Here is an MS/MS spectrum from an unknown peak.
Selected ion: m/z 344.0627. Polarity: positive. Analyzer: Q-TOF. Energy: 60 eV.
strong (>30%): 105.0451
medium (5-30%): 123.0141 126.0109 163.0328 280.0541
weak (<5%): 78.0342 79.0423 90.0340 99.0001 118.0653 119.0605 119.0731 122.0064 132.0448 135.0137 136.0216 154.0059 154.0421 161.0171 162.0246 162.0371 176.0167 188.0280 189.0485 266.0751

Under [M+H]+, neutral M equals 344.0627 - 1.0073 = 343.0554 Da.
Taking C17H14ClN3OS from the 104 candidates at 10 ppm (+2.4 ppm error, RDBE 12).
Fragments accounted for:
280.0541 C15H10N3OS+, loss of C2H5Cl
188.0280 C9H6N3S+, loss of C8H9ClO
163.0328 C8H7N2S+, loss of C9H8ClNO
162.0246 C8H6N2S+, loss of C9H9ClNO
126.0109 C6H5ClN+, loss of C11H10N2OS
79.0423 C5H5N+, loss of C12H10ClN2OS
Structural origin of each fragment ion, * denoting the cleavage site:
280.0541 *c1ccccc1N(*)C(=O)c1cnc(-c2ccncc2)s1
163.0328 *c1cnc(-c2ccncc2)s1
162.0246 *c1cnc(-c2ccncc2)s1
126.0109 *N(*)c1ccccc1Cl
Confirmed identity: N-(2-chlorophenyl)-N-ethyl-2-(pyridin-4-yl)-1,3-thiazole-5-carboxamide, C17H14ClN3OS, C(C)N(C(=O)c1cnc(-c2ccncc2)s1)c1ccccc1Cl
